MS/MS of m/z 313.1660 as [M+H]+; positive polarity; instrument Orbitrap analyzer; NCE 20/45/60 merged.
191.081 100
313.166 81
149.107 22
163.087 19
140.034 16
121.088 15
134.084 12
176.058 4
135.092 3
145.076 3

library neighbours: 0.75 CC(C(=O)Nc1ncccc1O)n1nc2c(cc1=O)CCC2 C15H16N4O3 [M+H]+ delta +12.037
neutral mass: 312.1586
candidate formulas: C17H20N4O2 (+0.3 ppm), C12H23F3N4S (-2.7 ppm), C11H26Cl2N6 (-2.8 ppm), C14H21FN4O3 (-3.3 ppm); 16 CHNOPSFCl formulas within 5 ppm
formula: C17H20N4O2
precursor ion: C17H21N4O2+
smiles: CCc1cc(N2CCN(c3ccc(C(=O)O)cn3)CC2)ccn1
